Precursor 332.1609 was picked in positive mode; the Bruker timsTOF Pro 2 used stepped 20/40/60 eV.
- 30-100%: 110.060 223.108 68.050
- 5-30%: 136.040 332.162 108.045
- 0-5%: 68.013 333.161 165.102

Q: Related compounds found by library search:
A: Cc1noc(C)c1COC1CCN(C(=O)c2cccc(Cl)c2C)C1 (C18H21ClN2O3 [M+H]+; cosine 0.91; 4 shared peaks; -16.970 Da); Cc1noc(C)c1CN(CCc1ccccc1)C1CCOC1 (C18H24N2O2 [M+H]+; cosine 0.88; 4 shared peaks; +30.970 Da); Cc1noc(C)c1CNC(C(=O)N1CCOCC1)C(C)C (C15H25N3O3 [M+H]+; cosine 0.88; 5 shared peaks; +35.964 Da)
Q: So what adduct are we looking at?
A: [M+H]+
Q: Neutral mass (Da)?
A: 331.1532
Q: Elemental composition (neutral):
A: C17H21N3O4
Q: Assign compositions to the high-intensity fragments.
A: 223.108 C11H15N2O3+, 110.060 C6H8NO+, 68.050 C4H6N+
Q: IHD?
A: 9
Q: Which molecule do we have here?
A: 4-({[1-(3-cyclopropyl-1,2-oxazole-4-carbonyl)pyrrolidin-3-yl]oxy}methyl)-3,5-dimethyl-1,2-oxazole
Q: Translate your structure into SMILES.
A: Cc1noc(C)c1COC1CCN(C(=O)c2conc2C2CC2)C1
